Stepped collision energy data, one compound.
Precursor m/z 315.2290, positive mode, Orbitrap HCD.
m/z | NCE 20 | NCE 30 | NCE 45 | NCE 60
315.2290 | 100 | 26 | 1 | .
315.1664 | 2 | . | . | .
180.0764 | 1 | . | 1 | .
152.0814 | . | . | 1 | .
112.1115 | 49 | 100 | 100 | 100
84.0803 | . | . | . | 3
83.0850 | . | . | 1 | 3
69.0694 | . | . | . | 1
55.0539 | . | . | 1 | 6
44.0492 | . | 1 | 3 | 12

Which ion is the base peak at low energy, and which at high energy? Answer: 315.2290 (C17H27N6+) and 112.1115 (C7H14N+), respectively.
Q: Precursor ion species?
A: [M+H]+
Q: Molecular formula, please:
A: C17H26N6
Q: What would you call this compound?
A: 2-METHYL-1-{[5-METHYL-7-(PYRROLIDIN-1-YL)-[1,2,4]TRIAZOLO[1,5-A]PYRIMIDIN-2-YL]METHYL}PIPERIDINE
Q: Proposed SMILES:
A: CC1CCCCN1Cc1nc2nc(C)cc(N3CCCC3)n2n1
